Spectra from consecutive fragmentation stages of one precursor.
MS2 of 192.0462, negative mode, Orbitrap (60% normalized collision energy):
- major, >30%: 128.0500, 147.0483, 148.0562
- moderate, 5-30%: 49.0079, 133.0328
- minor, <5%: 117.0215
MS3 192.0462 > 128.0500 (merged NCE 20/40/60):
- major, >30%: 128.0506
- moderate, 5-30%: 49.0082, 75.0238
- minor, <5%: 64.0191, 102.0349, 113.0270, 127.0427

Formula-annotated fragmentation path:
C10H7FNO2- -(CHFO2)-> C9H6N-
{"adduct": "[M-H]-", "formula": "C10H8FNO2", "smiles": "Cc1cc(F)cc2[nH]c(C(=O)O)cc12"}
